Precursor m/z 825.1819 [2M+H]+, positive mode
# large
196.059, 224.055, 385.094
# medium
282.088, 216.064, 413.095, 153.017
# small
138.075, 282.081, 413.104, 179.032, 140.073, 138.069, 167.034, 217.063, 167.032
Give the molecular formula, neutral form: C19H16F4N2O2S. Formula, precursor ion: C38H33F8N4O4S2+. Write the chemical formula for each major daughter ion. 196.059 C10H11FNS+, 153.017 C8H6FS+. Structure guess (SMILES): O=C(Nc1cccc(C(F)(F)F)c1)C1CSC(Cc2ccccc2F)C(=O)N1. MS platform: Bruker timsTOF Pro 2. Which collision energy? 60 eV. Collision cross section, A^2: 262.4.
